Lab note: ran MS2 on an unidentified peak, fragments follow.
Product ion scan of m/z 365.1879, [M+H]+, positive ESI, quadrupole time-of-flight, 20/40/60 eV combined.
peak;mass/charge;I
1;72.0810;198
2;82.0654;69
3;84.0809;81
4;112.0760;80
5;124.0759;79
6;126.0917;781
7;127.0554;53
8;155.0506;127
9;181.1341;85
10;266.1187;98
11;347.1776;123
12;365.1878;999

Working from [M+H]+: M = 365.1879 - 1.0073 = 364.1806 Da.
Note: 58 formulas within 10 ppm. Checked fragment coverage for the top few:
C12H25FN8O2S +0.3 ppm, 94%
C16H26F2N2O5 -1.0 ppm, 94%
C19H25FN2O4 +2.2 ppm, 100%
C15H30ClN4O2P +3.1 ppm, 97%
Top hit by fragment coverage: C19H25FN2O4 [+2.2 ppm, RDBE 8]
Proposed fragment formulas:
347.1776 C19H24FN2O3+, loss of water (H2O)
266.1187 C14H17FNO3+, loss of C5H9NO
155.0506 C8H8FO2+, loss of C11H18N2O2
126.0917 C7H12NO+, loss of C12H14FNO3
72.0810 C4H10N+, loss of C15H16FNO4
Spectrum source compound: COc1ccc(OCC(=O)N2CCC(C(=O)N3CCCC3)CC2)cc1F, C19H25FN2O4.
